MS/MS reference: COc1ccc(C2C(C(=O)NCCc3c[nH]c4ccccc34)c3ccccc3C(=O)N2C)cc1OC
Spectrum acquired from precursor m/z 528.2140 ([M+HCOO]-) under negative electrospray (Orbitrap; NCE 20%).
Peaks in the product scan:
strong (>30%): 185.0705 296.1271 482.2056
medium (5-30%): 41.9979 [CNO-] 44.9976 282.1116
